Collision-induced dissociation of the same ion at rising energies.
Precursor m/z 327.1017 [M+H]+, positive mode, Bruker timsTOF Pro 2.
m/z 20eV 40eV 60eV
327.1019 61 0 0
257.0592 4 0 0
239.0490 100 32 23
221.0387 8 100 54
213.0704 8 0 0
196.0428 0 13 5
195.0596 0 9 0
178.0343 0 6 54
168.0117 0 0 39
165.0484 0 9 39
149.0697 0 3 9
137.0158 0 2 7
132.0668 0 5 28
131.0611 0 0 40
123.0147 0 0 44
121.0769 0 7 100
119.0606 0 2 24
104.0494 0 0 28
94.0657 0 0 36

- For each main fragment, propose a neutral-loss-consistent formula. 239.0490 C10H11N2O3S+, 221.0387 C10H9N2O2S+, 196.0428 C9H10NO2S+, 168.0117 C7H6NO2S+, 165.0484 C8H9N2S+, 132.0668 C5H10NO3+, 123.0147 C6H5NS+, 104.0494 C7H6N+
- Assigned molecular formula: C14H18N2O5S
- Predicted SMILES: O=C(O)c1csc(C2CCN(C(=O)OC3CCOC3)CC2)n1
